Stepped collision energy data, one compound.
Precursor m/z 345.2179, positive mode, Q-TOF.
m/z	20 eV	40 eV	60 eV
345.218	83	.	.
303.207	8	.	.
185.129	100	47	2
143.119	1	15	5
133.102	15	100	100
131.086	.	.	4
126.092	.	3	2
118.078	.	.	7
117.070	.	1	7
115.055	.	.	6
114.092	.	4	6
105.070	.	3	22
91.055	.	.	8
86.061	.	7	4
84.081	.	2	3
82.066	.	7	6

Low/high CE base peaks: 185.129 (C9H17N2O2+) / 133.102 (C10H13+).
adduct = [M+H]+
formula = C20H28N2O3
smiles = CC(=O)N1CCOC2CCN(C(=O)Cc3c(C)cc(C)cc3C)CC21
